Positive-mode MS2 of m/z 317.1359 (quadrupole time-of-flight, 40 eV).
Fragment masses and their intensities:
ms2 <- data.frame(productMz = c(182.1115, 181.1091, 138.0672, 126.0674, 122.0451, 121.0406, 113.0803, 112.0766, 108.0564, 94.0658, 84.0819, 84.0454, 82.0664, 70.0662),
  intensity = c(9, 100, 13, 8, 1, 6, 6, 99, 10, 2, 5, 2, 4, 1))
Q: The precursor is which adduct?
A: [M+H]+
Q: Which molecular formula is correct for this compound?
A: C14H16N6O3
Q: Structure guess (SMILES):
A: c1ncn(CC2CN(Cc3nc(-c4ccoc4)no3)CCO2)n1
Q: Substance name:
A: 4-{[3-(furan-3-yl)-1,2,4-oxadiazol-5-yl]methyl}-2-[(1H-1,2,4-triazol-1-yl)methyl]morpholine
